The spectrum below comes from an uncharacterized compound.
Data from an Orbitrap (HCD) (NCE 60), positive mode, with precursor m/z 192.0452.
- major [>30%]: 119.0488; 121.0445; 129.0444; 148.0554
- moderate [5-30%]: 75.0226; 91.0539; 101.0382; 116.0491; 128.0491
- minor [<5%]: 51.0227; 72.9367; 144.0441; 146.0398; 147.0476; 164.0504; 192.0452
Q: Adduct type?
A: [M+H]+
Q: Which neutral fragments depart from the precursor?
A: CO (carbon monoxide) to 164.0504; CO2 (carbon dioxide) to 148.0554; CH2O2 (formic acid (or H2O + CO)) to 146.0398
Q: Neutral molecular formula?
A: C10H6FNO2
Q: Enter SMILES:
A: O=C(O)c1c(F)ccc2ccncc12
Q: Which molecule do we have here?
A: 7-fluoroisoquinoline-8-carboxylic acid
